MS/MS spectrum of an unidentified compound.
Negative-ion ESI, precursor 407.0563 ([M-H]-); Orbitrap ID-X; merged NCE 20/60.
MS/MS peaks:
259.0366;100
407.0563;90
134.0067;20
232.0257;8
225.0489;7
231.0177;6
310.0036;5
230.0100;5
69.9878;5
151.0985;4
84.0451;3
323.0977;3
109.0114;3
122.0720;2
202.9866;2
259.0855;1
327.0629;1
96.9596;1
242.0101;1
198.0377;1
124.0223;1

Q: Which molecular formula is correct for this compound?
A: C18H20N2O3S3
Q: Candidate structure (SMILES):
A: N(c1ccccc1SC)S(=O)(=O)c1cc2c(s1)CCN(C(=O)C1CC1)C2
Q: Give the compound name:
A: 5-CYCLOPROPANECARBONYL-N-[2-(METHYLSULFANYL)PHENYL]-4H,5H,6H,7H-THIENO[3,2-C]PYRIDINE-2-SULFONAMIDE
